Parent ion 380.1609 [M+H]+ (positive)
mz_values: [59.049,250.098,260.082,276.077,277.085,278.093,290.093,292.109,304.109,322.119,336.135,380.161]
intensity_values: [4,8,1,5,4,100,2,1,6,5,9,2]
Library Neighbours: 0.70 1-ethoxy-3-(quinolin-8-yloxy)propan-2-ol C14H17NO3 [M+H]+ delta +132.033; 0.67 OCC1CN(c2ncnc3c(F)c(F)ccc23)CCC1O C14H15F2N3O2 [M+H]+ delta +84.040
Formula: C21H21N3O4
Precursor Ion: C21H22N3O4+
Rdbe: 13
Class: Benzodiazines
Smiles: C#Cc1cccc(Nc2ncnc3cc(OCCOC)c(OCCO)cc23)c1
Instrument: Orbitrap ID-X
Collision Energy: NCE 45%
